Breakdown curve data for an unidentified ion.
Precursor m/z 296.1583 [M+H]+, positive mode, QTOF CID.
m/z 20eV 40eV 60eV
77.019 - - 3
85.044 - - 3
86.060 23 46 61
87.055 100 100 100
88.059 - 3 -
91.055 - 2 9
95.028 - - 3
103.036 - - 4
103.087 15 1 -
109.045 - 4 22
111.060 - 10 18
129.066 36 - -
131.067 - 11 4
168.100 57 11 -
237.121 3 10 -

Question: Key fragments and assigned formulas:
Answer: 237.121 C10H16F3N2O+, 168.100 C7H13F3N+, 131.067 C7H9F2+, 129.066 C5H9N2O2+, 111.060 C7H8F+, 109.045 C7H6F+, 103.087 C4H11N2O+, 87.055 C3H7N2O+
Question: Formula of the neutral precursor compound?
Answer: C12H20F3N3O2
Question: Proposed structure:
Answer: CC(=O)NCCNC(=O)NC(C1CCCC1)C(F)(F)F
